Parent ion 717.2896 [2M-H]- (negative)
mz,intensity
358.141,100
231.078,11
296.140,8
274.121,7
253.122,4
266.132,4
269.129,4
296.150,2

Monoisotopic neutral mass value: 359.1481
Neutral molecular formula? C18H21N3O5
Fragment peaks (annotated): 358.141 C18H20N3O5-, 296.140 C17H18N3O2-, 274.121 C14H16N3O3-
Tentative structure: c1(-c2ccccc2C(=O)N2CCOC(CC(=O)O)C2)nc(C(C)C)no1
Instrument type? Bruker timsTOF Pro 2
Collision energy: 40 eV
Collision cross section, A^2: 259.0
